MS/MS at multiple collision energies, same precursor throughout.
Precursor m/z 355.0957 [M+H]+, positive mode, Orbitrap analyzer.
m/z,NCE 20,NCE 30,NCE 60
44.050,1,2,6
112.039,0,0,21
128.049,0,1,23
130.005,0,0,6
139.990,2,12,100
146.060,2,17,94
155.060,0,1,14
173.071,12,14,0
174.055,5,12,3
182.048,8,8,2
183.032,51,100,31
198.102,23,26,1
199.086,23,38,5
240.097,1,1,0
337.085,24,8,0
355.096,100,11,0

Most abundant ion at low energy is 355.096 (C18H16ClN4O2+); at high energy it is 139.990 (C6H3ClNO+).
What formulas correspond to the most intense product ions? 337.085 C18H14ClN4O+, 199.086 C12H11N2O+, 198.102 C12H12N3+, 183.032 C8H8ClN2O+, 173.071 C10H9N2O+, 155.060 C10H7N2+, 139.990 C6H3ClNO+, 128.049 C9H6N+. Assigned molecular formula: C18H15ClN4O2. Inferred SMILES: O=C(NCCNC(=O)c1cccnc1Cl)c1ccc2ccccc2n1.
